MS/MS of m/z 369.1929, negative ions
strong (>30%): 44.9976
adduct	[M+HCOO]-
formula	C19H24N4O
groups	urea, benzene ring, pyridine, pyrrolidine
smiles	O=C(NCCCc1ccccc1)NC1CCN(c2ccccn2)C1
instrument	Orbitrap ID-X
collision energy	NCE 20
